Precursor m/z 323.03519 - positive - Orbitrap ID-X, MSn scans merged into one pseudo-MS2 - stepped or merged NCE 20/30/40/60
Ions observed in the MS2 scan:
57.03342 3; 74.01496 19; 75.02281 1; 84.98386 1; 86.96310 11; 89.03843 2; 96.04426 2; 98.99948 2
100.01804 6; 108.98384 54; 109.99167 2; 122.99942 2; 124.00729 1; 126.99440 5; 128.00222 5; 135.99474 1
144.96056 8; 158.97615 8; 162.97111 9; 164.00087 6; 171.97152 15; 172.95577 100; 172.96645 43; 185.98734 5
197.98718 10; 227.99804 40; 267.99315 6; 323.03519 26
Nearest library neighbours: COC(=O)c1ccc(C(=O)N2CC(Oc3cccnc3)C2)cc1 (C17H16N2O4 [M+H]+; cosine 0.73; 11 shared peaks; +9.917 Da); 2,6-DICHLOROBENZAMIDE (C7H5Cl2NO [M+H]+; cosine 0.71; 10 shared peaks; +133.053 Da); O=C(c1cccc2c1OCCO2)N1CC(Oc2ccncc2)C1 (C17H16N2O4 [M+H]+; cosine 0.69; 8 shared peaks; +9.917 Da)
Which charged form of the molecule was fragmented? [M+H]+
Which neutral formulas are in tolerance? C10H9ClF2N4O4 (-0.4 ppm), C15H12Cl2N2O2 (+1.0 ppm), C14H12ClN2O3P (+1.6 ppm), C8H5F3N6O5 (+1.7 ppm); 50 CHNOPSFCl formulas within 5 ppm
Assigned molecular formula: C15H12Cl2N2O2
For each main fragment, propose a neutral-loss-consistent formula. 227.99804 C10H8Cl2NO+, 172.95577 C7H3Cl2O+, 171.97152 C7H4Cl2N+, 108.98384 C6H2Cl+, 74.01496 C6H2+
Enter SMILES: O=C(c1ccc(Cl)cc1Cl)N1CC(Oc2ccncc2)C1
